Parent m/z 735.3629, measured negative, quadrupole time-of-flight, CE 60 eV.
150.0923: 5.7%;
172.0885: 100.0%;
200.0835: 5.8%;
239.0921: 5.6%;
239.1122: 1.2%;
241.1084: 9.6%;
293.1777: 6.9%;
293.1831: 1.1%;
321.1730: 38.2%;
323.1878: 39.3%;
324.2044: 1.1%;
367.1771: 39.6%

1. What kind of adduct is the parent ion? [2M-H]-
2. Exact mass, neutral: 368.1848
3. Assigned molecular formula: C20H24N4O3
4. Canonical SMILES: Cc1nc(C)n(-c2ccc(C(=O)N3C(C(=O)O)CC4CCCCC43)cc2)n1
